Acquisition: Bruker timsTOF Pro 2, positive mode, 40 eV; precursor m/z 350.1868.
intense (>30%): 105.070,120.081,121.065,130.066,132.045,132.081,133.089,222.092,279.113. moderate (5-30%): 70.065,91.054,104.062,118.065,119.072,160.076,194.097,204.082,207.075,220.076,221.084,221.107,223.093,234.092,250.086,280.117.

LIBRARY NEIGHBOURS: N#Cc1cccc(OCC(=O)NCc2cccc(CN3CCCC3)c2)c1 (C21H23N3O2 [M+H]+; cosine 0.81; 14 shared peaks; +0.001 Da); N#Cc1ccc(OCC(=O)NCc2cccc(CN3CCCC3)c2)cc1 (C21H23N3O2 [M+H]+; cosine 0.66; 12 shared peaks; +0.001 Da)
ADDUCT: [M+H]+
CANDIDATE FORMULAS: C14H28F4NO2P (+0.4 ppm), C21H23N3O2 (+1.4 ppm), C15H28ClN3O4 (+7.7 ppm), C10H23N9O5 (-7.7 ppm); 39 CHNOPSFCl formulas within 10 ppm
FORMULA: C21H23N3O2
PRECURSOR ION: C21H24N3O2+
FRAGMENTS: 279.113 C17H15N2O2+; 222.092 C15H12NO+; 132.045 C8H6NO+; 130.066 C9H8N+; 120.081 C8H10N+
SMILES: N#Cc1ccccc1OCC(=O)NCc1cccc(CN2CCCC2)c1
